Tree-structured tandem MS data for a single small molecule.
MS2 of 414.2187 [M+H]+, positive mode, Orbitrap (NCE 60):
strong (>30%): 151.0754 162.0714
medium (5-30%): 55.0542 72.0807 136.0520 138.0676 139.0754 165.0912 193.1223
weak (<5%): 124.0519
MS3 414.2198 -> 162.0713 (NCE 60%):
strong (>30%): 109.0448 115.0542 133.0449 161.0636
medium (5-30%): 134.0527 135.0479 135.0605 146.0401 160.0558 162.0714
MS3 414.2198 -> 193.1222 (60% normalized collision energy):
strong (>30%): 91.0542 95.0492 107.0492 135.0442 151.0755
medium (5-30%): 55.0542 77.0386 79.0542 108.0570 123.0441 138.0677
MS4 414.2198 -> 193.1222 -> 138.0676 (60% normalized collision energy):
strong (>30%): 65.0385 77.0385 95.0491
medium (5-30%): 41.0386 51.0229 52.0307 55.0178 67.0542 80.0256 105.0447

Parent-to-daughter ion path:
C23H29FN3O3+ -(C13H20N2O3)-> C10H9FN+
C23H29FN3O3+ -(C11H12FN3O)-> C12H17O2+ -(C4H7)-> C8H10O2+
Elemental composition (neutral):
C23H28FN3O3
Structure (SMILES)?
c1cc(F)cc2c(CCNC(=O)NC(c3ccc(OC)c(OC)c3)C(C)C)c[nH]c12
